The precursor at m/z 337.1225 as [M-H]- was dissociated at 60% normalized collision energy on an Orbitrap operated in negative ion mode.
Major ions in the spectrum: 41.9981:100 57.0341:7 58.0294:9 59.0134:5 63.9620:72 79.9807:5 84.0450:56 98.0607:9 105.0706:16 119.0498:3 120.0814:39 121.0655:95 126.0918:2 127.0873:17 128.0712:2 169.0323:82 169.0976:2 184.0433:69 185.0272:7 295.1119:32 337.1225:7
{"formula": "C16H22N2O4S", "smiles": "CC(=O)N1CCCC(C(=O)NS(=O)(=O)c2ccc(C)c(C)c2)C1"}
